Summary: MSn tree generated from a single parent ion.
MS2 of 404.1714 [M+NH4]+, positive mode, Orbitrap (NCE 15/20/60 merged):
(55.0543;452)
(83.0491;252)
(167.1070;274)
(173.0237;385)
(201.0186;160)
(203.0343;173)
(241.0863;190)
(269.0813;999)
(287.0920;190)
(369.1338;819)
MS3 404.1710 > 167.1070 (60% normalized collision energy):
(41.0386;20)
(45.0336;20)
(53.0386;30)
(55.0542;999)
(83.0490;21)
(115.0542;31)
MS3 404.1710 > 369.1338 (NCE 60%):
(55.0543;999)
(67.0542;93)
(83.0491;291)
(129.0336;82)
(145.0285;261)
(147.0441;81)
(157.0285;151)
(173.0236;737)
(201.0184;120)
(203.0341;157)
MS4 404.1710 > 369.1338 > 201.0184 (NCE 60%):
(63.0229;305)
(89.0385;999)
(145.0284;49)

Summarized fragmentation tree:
C21H26NO7+ -(C11H11NO5)-> C10H15O2+
C21H26NO7+ -(H5NO)-> C21H21O6+ -(C10H16O2)-> C11H5O4+
Question: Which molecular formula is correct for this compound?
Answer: C21H22O7
Question: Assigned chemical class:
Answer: Furanocoumarins
Question: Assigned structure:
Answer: CC=C(C)C(=O)OC(C)(C)C(O)COc1c2occc2cc2ccc(=O)oc12
